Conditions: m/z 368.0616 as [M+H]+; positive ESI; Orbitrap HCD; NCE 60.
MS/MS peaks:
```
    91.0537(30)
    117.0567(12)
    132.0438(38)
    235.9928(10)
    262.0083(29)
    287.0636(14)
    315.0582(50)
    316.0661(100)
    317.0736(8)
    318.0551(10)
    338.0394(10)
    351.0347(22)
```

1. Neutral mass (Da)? 367.0546
2. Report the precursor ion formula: C19H15ClN3OS+
3. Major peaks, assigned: 351.0347 C19H12ClN2OS+; 317.0736 C19H13N2OS+; 315.0582 C19H11N2OS+; 287.0636 C18H11N2S+; 91.0537 C7H7+
4. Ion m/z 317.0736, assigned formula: C19H13N2OS+
5. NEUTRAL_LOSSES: H3N (ammonia) to 351.0347
6. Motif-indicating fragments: 91.0537 = benzyl/tropylium
7. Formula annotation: C19H14ClN3OS
8. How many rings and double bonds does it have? 14
9. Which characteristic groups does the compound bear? benzene ring; thiophene; pyrimidine; aryl chloride
10. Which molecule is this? 3-amino-2-benzyl-5-(4-chlorophenyl)thieno[2,3-d]pyrimidin-4(3H)-one
11. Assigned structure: c1(-c2csc3nc(Cc4ccccc4)n(N)c(=O)c23)ccc(Cl)cc1
